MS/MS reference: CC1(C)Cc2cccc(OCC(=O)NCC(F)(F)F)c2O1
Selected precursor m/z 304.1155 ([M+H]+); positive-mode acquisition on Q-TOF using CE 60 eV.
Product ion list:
91.055|999 (C7H7+);135.045|994;77.039|975 (C6H5+);103.055|529 (C8H7+);131.050|360 (C9H7O+)
107.049|357 (C7H7O+);79.054|341 (C6H7+);105.034|258 (C7H5O+)
Collision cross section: 165.0
